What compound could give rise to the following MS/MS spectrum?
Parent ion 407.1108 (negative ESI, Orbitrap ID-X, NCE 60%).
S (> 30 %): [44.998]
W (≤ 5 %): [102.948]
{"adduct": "[M+HCOO]-", "formula": "C16H16F2N6S", "smiles": "CSc1nc(C(F)F)cc(N2CCN(c3ccc(C#N)nc3)CC2)n1", "name": "5-{4-[6-(difluoromethyl)-2-(methylsulfanyl)pyrimidin-4-yl]piperazin-1-yl}pyridine-2-carbonitrile"}
